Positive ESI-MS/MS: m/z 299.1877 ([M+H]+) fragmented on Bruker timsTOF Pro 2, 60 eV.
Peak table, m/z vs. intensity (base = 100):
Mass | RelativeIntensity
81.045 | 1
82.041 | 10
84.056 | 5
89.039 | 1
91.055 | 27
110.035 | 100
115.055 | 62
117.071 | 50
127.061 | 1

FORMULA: C17H22N4O
NAME: 1-(2,3-dihydro-1H-inden-2-yl)-3-[1-(2-methylpropyl)-1H-pyrazol-4-yl]urea
SMILES: CC(C)Cn1cc(NC(=O)NC2Cc3ccccc3C2)cn1
